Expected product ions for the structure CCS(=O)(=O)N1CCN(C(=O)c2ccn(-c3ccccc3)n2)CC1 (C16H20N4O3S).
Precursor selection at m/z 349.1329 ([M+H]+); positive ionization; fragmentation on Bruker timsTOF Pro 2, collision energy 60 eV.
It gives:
77.0389|0.056 C6H5+,89.0386|0.179,115.0414|0.025,
116.0499|0.811,142.0532|0.408,144.0447|0.021,
171.0559|1.000 C10H7N2O+
